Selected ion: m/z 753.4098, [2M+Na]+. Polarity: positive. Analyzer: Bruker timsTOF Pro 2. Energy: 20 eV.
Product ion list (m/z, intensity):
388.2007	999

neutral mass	365.2103
formula	C22H27N3O2
fragments	388.2007 C22H27N3NaO2+
